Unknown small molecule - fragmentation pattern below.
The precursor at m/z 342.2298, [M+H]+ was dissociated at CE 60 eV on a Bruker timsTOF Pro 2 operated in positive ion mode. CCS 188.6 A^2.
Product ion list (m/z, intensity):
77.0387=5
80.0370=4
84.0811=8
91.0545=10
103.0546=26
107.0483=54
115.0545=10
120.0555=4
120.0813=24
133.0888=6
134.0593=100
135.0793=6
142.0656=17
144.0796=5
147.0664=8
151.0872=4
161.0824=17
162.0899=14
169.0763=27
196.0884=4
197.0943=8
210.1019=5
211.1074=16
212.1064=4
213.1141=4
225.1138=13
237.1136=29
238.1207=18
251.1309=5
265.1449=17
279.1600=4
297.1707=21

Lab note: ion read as [M+H]+, so M = 342.2298 - 1.0073 = 341.2225 Da.
10 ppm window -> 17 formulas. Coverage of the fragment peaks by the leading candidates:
C16H28FN5O2 -0.5 ppm, 61%
C17H32N3O2P -2.0 ppm, 76%
C19H27N5O +2.8 ppm, 86%
C16H31N5OS -7.1 ppm, 53%
Fragments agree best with C19H27N5O, which has 9 rings plus double bonds and a +2.8 ppm error.
So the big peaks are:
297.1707 C17H21N4O+, loss of dimethylamine or ethylamine (C2H7N)
265.1449 C16H17N4+, loss of C3H11NO
237.1136 C14H13N4+, loss of C5H15NO
120.0813 C8H10N+, loss of C11H18N4O
103.0546 C8H7+, loss of C11H21N5O
Pretty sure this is CN(C)C(CNc1cc(N2CCCC2CO)ncn1)c1ccccc1 - formula checks out as C19H27N5O.
